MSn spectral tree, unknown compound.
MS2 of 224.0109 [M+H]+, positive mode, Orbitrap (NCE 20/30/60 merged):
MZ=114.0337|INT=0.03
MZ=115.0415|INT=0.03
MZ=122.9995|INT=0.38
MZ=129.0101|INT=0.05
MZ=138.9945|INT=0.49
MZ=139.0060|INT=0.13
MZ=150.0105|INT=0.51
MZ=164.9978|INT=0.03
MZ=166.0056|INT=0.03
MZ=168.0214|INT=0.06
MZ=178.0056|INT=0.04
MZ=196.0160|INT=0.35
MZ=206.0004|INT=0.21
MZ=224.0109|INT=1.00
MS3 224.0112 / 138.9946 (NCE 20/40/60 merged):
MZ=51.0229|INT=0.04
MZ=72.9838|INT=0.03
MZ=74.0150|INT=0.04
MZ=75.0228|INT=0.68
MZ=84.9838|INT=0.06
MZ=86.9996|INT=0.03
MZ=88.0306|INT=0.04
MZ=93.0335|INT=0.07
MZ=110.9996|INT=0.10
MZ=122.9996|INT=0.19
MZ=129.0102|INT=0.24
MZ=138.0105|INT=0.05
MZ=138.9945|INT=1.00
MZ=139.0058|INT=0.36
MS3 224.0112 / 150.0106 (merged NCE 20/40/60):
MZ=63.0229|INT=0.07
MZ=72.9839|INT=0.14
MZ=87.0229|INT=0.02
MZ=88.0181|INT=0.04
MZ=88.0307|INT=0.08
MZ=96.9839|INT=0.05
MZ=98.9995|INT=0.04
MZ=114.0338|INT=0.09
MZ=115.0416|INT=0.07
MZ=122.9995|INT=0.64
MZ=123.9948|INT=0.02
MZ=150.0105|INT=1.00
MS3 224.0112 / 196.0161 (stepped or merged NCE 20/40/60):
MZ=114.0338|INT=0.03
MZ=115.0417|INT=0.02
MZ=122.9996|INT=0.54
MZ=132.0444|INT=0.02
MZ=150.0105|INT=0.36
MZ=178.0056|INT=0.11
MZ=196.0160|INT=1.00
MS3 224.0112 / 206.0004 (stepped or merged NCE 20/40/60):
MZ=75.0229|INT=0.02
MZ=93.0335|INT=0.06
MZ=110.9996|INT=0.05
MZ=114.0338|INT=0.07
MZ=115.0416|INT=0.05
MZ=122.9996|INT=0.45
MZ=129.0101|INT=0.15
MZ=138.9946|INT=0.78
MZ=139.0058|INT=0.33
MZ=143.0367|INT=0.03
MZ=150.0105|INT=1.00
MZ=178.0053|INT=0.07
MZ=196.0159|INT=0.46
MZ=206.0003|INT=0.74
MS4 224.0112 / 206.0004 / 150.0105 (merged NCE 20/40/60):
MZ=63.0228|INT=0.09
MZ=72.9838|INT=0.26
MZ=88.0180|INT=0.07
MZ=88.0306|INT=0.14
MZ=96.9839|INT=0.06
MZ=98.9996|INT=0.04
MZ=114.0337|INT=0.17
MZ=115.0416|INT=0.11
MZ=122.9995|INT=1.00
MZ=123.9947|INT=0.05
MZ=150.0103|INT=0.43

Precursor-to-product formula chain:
C10H7ClNO3+, minus C2H2O3 gives C8H5ClN+
C10H7ClNO3+, minus CO gives C9H7ClNO2+
C10H7ClNO3+, minus H2O gives C10H5ClNO2+, minus C2O2 gives C8H5ClN+
{"formula": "C10H6ClNO3", "smiles": "O=C(O)c1ncoc1-c1ccccc1Cl"}
